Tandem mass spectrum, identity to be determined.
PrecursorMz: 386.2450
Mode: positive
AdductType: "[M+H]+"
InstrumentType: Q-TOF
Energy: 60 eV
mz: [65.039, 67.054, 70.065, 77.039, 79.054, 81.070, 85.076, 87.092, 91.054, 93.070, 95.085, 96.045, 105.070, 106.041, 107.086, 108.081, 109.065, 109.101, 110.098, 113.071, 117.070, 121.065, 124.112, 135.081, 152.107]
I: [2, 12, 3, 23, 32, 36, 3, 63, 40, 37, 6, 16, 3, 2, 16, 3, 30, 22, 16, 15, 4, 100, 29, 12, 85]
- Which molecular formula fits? C22H31N3O3
- Connectivity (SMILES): COc1cccc(CC(=O)N2CCN(C(=O)CC3CC4CCC(C3)N4)CC2)c1
- Title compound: 2-{8-azabicyclo[3.2.1]octan-3-yl}-1-{4-[2-(3-methoxyphenyl)acetyl]piperazin-1-yl}ethan-1-one
